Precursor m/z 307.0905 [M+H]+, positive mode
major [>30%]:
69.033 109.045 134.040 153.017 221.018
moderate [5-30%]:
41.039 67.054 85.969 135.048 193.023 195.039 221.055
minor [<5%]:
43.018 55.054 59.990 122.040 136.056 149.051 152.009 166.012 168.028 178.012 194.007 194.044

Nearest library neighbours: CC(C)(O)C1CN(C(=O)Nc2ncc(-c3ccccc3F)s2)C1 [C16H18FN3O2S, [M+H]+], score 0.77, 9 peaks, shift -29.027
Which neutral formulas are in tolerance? C12H19ClF4S (0.0 ppm), C8H19ClN2O8 (+0.8 ppm), C15H15FN2O2S (-2.0 ppm), C9H15ClN6O4 (-3.6 ppm); 30 CHNOPSFCl formulas within 5 ppm
Write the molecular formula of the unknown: C15H15FN2O2S
Enter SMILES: CC1OCCC1C(=O)Nc1ncc(-c2ccc(F)cc2)s1
Best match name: N-[5-(4-fluorophenyl)-1,3-thiazol-2-yl]-2-methyloxolane-3-carboxamide
Which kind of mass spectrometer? Orbitrap ID-X
Which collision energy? NCE 60
